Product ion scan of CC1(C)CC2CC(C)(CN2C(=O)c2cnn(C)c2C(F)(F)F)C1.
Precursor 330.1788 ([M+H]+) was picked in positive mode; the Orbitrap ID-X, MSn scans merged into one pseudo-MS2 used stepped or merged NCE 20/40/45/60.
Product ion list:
+++ [>30%] | 330.1787 [C16H23F3N3O+] 177.0271 [C6H4F3N2O+] 95.0854 [C7H11+]
++ [5-30%] | 310.1728 [C16H22F2N3O+] 174.0474 [C6H6F2N3O+] 137.1324 [C10H17+] 134.0348 [C6H4N3O+] 101.0197 81.0697 [C6H9+] 75.0040 68.9946 [CF3+] 67.0541 [C5H7+] 55.0542 [C4H7+]
+ [<5%] | 79.0540 [C6H7+] 69.0697 [C5H9+] 51.0229 [C4H3+]
